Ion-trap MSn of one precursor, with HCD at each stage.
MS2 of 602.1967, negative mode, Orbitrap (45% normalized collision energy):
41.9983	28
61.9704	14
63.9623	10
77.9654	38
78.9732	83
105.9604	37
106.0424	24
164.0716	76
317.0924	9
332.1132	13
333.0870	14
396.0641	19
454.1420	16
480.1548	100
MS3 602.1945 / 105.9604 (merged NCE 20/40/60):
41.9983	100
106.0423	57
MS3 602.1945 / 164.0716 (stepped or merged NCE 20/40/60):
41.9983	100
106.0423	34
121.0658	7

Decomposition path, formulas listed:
C32H32N3O7S-, minus C31H32N2O4 gives CNO3S-
C32H32N3O7S-, minus C23H22N2O5S gives C9H10NO2-
Question: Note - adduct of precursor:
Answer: [M-H]-
Question: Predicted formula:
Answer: C32H33N3O7S
Question: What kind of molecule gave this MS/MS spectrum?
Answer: Organoheterocyclic compounds > Quinolines and derivatives > Pyrroloquinolines
Question: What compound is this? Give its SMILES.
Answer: CCOc1c2c(c(OCC)c3ncccc13)CN(c1ccc(CS(=O)(=O)NC(=O)Cc3ccccc3OC)cc1C)C2=O
